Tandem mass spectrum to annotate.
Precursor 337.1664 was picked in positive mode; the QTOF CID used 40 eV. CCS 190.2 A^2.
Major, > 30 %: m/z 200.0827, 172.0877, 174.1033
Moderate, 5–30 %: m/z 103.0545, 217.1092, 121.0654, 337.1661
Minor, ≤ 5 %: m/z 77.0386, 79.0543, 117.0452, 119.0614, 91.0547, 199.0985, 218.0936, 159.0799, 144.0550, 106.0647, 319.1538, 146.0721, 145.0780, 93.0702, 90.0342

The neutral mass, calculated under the [M+H]+ assumption, is 337.1664 - 1.0073 = 336.1591 Da.
Of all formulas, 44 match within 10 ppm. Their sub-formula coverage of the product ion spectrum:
C12H20N10S -0.6 ppm, 100%
C19H20N4O2 +1.5 ppm, 100%
C16H21FN4O3 -1.9 ppm, 100%
C17H25N2O3P -3.4 ppm, 100%
C14H21ClN8 +4.0 ppm, 100%
Fragment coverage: C19H20N4O2 equals C12H20N10S. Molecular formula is C19H20N4O2 (+1.5 ppm, RDBE 12).
Observed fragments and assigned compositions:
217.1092 C11H13N4O+, loss of C8H8O
200.0827 C11H10N3O+, loss of C8H11NO
174.1033 C10H12N3+, loss of C9H9NO2
172.0877 C10H10N3+, loss of C9H11NO2
103.0545 C8H7+, loss of C11H14N4O2
Product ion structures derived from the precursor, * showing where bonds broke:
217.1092 *NC(=O)c1ccc(-c2n[nH]c(CC)n2)cc1
200.0827 *C(=O)c1ccc(-c2n[nH]c(CC)n2)cc1
174.1033 *c1ccc(-c2n[nH]c(CC)n2)cc1
172.0877 *c1ccc(-c2n[nH]c(CC)n2)cc1
It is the C19H20N4O2 compound drawn as C(=O)(NC(CO)c1ccccc1)c1ccc(-c2n[nH]c(CC)n2)cc1.
